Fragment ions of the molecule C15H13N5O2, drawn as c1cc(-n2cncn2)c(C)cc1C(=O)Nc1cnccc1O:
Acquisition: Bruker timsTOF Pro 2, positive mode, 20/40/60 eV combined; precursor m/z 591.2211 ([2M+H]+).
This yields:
HIGH: 186.0666 / 296.1145
MID: 159.0561 / 278.1051
